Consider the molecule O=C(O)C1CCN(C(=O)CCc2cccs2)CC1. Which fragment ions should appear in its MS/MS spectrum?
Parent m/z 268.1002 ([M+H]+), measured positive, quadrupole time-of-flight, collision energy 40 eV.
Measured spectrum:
intense [above 30% of base peak]: [97.0115 [C5H5S+],112.0764 [C6H10NO+]]
moderate [5-30%]: [84.0821 [C5H10N+],111.0272 [C6H7S+],130.0872 [C6H12NO2+]]
faint [below 5%]: [94.0663 [C6H8N+]]
Ion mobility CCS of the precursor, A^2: 159.0
